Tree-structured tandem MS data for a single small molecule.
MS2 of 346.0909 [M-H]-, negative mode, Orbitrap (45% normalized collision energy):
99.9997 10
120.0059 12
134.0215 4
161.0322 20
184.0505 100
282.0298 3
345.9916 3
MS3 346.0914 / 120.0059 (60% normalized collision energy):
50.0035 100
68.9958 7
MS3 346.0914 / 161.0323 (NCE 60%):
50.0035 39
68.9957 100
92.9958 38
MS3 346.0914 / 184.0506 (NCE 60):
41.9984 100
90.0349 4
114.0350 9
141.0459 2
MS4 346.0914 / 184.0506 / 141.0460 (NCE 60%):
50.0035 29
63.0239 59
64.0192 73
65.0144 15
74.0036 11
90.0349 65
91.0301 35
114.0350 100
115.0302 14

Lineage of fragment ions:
C16H11F3N5O-, minus C10H7N3O gives C6H4F3N2-
C16H11F3N5O-, minus C6H5F3N2 gives C10H6N3O-, minus CHNO gives C9H5N2-
formula	C16H12F3N5O
smiles	Cc1nc(C(=O)Nc2cccc(-c3ccn[nH]3)c2)cc(C(F)(F)F)n1
